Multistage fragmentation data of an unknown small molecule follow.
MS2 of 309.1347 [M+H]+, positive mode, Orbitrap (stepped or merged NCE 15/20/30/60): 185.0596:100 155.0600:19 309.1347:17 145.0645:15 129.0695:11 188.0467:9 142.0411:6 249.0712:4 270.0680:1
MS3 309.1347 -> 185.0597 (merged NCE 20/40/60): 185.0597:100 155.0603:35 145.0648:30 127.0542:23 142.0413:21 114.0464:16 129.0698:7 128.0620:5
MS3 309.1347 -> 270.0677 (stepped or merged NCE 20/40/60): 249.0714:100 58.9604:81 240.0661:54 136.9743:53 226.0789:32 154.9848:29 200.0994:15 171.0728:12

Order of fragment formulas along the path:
C17H17N4O2+ -(C5H8N4)-> C12H9O2+
C17H17N4O2+ -(H9NO)-> C17H8N3O+
FORMULA: C17H16N4O2
SMILES: COc1cc2ccccc2cc1C(=O)N1CC(n2nccn2)C1
